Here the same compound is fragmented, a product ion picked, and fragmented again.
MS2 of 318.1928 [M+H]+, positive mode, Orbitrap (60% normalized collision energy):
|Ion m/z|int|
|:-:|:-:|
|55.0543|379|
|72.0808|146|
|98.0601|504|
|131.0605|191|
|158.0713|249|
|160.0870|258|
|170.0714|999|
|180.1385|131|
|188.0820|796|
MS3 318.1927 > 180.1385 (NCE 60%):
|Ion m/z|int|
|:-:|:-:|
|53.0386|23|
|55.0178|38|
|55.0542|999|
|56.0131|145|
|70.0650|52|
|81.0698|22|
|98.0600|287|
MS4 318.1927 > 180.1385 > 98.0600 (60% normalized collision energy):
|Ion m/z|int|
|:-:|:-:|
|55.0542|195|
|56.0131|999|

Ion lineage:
C16H24N5O2+ -(C5H6N4O)-> C11H18NO+ -(C6H10)-> C5H8NO+
FORMULA	C16H23N5O2
SMILES	NC(=O)c1nccnc1N1CCC(CC(=O)N2CCCC2)CC1
